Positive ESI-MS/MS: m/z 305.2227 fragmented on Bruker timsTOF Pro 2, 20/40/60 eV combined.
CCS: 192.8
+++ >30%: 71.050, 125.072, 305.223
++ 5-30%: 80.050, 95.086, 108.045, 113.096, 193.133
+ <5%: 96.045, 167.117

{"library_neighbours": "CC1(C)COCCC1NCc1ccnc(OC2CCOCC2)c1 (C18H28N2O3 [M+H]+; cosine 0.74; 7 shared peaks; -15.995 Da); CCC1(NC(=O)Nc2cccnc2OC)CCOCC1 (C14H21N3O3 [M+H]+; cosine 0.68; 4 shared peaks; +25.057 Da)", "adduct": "[M+H]+", "neutral_mass": "304.2151", "formula": "C18H28N2O2", "fragments": "193.133 C11H17N2O+; 125.072 C6H9N2O+; 113.096 C7H13O+; 108.045 C6H6NO+; 96.045 C5H6NO+; 95.086 C7H11+; 80.050 C5H6N+; 71.050 C4H7O+", "groups": "secondary amine, pyridine", "name": "N-{[2-(cyclopentyloxy)pyridin-4-yl]methyl}-3-(propan-2-yloxy)cyclobutan-1-amine", "smiles": "C1CCC(Oc2cc(CNC3CC(OC(C)C)C3)ccn2)C1"}
